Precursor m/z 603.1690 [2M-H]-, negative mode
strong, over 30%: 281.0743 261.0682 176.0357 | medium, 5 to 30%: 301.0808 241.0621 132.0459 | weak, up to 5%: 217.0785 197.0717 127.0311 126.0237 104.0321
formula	C13H13F3N2O3
fragments	301.0808 C13H12F3N2O3-, 281.0743 C13H11F2N2O3-, 261.0682 C13H10FN2O3-, 241.0621 C13H9N2O3-, 176.0357 C9H6NO3-
smiles	C(=O)(NCc1cccc(C(=O)O)c1)NC1CC1C(F)(F)F
instrument	Bruker timsTOF Pro 2
collision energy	40 eV
ccs	234.3
